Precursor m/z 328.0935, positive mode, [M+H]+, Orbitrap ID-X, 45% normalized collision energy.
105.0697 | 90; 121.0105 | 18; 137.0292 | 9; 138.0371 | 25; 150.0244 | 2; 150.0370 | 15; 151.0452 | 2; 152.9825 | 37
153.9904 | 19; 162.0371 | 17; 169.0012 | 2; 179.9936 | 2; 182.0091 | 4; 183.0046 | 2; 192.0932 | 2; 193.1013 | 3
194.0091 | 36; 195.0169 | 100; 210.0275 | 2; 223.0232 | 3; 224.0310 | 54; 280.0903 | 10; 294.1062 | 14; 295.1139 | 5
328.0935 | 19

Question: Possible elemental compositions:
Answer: C17H17N3S2 (-0.5 ppm), C16H13N3O5 (+2.1 ppm), C19H12F3NO (-2.7 ppm), C19H18ClNS (+4.2 ppm); 33 CHNOPSFCl formulas within 5 ppm
Question: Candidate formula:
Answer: C17H17N3S2
Question: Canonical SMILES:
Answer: Cc1nc(C)c(-c2ccc(SCc3ccccc3C)nn2)s1
